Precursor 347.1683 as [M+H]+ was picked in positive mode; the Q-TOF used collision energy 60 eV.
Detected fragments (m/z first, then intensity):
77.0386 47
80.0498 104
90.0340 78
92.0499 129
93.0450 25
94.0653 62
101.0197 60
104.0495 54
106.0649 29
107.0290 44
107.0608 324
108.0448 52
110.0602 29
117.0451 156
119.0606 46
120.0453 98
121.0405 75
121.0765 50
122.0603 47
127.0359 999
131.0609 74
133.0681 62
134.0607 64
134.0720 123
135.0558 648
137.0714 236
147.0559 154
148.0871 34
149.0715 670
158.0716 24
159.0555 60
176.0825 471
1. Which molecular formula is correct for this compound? C18H20F2N4O
2. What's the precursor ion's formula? C18H21F2N4O+
3. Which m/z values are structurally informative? 77.0386 = phenyl
4. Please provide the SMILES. CCN(Cc1nc(N)c2c(C)c(C)oc2n1)Cc1c(F)cccc1F
